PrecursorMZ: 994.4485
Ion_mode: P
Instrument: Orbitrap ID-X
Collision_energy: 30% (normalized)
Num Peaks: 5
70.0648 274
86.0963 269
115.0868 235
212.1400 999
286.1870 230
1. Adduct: [M+H]+
2. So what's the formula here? C43H67N11O12S2
3. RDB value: 16
4. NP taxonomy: Amino acids and Peptides; Oligopeptides
5. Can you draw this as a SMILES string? CCOc1ccc(CC2NC(=O)CCSSCC(C(=O)N3CCCC3C(=O)NC(CCCN)C(=O)NCC(N)=O)NC(=O)C(CC(N)=O)NC(=O)C(C(C)O)NC(=O)C(C(C)CC)NC2=O)cc1
6. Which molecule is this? Atosiban
7. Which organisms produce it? Taiwanofungus camphoratus
